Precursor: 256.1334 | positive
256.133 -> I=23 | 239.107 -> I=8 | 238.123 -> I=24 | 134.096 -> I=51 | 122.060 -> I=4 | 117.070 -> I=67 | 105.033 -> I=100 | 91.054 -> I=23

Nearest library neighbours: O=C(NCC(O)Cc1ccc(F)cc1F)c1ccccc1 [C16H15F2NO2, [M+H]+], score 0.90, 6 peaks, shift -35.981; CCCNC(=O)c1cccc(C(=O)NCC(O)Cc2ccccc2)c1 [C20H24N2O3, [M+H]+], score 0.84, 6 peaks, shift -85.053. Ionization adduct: [M+H]+. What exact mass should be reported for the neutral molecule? 255.1259. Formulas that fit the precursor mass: C7H19FN5O2P (+0.3 ppm), C8H19ClFN5O (-0.4 ppm), C16H17NO2 (+0.8 ppm), C8H21N3O4S (+3.3 ppm), C11H18ClN5 (+4.1 ppm); 10 CHNOPSFCl formulas within 5 ppm. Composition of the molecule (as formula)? C16H17NO2. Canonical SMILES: c1cccc(CC(CO)NC(=O)c2ccccc2)c1. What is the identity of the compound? N-benzoylphenylalaninol. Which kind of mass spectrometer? Orbitrap ID-X. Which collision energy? NCE 20%.
